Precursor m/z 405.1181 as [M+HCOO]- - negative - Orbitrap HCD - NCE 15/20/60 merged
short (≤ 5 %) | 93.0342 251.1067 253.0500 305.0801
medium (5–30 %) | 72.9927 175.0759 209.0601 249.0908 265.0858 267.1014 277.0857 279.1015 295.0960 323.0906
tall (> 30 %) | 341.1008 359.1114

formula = C19H20O7
precursor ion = C20H21O9-
fragments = 359.1114 C19H19O7-, 341.1008 C19H17O6-, 323.0906 C19H15O5-, 295.0960 C18H15O4-, 279.1015 C18H15O3-, 277.0857 C18H13O3-, 267.1014 C17H15O3-, 175.0759 C11H11O2-
neutral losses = CH2O2 (formic acid from the adduct) to 359.1114
class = Tetralins
smiles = CC1CC(=O)C2C(O)(C1)CC(O)C13OC21C(=O)c1cccc(O)c1C3O
